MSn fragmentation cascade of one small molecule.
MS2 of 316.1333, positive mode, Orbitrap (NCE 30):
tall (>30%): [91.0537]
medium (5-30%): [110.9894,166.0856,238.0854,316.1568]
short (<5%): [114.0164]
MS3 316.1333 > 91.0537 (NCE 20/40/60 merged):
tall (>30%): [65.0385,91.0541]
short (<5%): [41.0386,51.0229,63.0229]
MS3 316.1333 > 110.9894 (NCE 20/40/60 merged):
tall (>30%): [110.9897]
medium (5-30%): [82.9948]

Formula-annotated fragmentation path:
C21H18NO2+ -(C14H11NO2)-> C7H7+
- Which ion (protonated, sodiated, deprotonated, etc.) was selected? [M+H]+
- Candidate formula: C21H17NO2
- Structure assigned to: 2,6-DIBENZYLOXYBENZONITRILE
- Which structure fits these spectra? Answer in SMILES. O(Cc1ccccc1)c1cccc(OCc2ccccc2)c1C#N
